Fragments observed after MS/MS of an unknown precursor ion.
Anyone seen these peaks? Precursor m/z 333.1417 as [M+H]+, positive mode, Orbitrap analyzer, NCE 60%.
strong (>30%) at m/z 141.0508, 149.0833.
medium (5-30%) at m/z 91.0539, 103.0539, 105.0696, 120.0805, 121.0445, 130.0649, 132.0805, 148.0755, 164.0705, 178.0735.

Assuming [M+H]+, subtracting the adduct gives 333.1417 - 1.0073 = 332.1344 Da for the neutral.
Within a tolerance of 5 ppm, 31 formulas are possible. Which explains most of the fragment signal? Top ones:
C15H19F3N2O3 -1.1 ppm, 100%
C18H18F2N2O2 +2.4 ppm, 100%
C12H20N4O7 +3.7 ppm, 91%
Equally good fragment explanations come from C18H18F2N2O2 and C15H19F3N2O3. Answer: C18H18F2N2O2, with +2.4 ppm error and RDBE 10.
Explained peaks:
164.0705 C9H10NO2+, loss of C9H9F2N
149.0833 C9H11NO+, loss of C9H8F2NO
148.0755 C9H10NO+, loss of C9H9F2NO
141.0508 C8H7F2+, loss of C10H12N2O2
130.0649 C9H8N+, loss of C9H11F2NO2
121.0445 C8H6F+, loss of C10H13FN2O2
103.0539 C8H7+, loss of C10H12F2N2O2
Explained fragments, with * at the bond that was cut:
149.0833 *c1cc(=O)[nH]c2c1CCCC2
148.0755 *c1cc(=O)[nH]c2c1CCCC2
141.0508 *CCc1cccc(F)c1F
This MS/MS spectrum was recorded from O=C(NCCc1cccc(F)c1F)c1cc(=O)[nH]c2c1CCCC2, which has the formula C18H18F2N2O2.
